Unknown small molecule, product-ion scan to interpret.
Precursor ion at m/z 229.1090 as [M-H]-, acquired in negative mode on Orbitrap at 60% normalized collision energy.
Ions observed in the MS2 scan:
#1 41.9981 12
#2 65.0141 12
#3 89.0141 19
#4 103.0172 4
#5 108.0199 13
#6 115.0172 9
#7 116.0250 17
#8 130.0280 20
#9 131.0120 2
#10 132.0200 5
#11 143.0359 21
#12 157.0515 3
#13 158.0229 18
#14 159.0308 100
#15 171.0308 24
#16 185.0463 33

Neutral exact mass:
230.1168
Formula, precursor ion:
C12H13N4O-
What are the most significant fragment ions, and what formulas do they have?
185.0463 C9H5N4O-, 171.0308 C8H3N4O-, 159.0308 C7H3N4O-, 158.0229 C7H2N4O-, 157.0515 C8H5N4-, 143.0359 C7H3N4-, 130.0280 C6H2N4-, 41.9981 CNO-
Deduce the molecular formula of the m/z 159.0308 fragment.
C7H3N4O-
Determine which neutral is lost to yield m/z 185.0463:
C3H8
Identify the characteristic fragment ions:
41.9981 = cyanate
What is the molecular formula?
C12H14N4O
Total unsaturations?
8
Chemical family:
Organoheterocyclic compounds / Imidazopyrazines
Groups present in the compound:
imidazole, alkyne
Best-matching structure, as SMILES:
C#Cc1cnc2[nH]c(=O)n(C(CC)CC)c2n1
What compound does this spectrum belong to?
Tirasemtiv
